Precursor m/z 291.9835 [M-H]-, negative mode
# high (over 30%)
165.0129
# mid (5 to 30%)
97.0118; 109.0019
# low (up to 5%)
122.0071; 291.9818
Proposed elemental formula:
C9H6F3N3OS2
For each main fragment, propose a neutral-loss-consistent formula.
122.0071 C6H4NS-; 97.0118 C5H5S-
Substructures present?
amide, thiophene, trifluoromethyl
What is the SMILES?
O=C(Nc1nnc(C(F)(F)F)s1)c1ccc(C)s1
Which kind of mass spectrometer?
Bruker timsTOF Pro 2
Collision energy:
40 eV
CCS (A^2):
154.6
